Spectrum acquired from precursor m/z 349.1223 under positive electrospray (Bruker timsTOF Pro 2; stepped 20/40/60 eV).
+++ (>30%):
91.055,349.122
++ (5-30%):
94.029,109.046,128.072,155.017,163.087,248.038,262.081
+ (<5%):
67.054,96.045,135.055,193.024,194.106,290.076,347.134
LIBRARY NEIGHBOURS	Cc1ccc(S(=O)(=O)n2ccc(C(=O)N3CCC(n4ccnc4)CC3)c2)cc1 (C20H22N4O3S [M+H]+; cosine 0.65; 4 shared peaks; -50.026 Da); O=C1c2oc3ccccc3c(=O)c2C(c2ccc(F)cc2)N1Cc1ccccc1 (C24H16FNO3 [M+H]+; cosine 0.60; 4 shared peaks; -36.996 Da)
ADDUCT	[M+H]+
CANDIDATE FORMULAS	C9H22ClFN6O3S (+1.0 ppm), C17H20N2O4S (+1.9 ppm), C17H20F4OS (-6.0 ppm); 91 CHNOPSFCl formulas within 10 ppm
FORMULA	C17H20N2O4S
RDBE	9
SMILES	Cc1ccc(S(=O)(=O)n2ccc(C(=O)N3CCC(CO)C3)c2)cc1
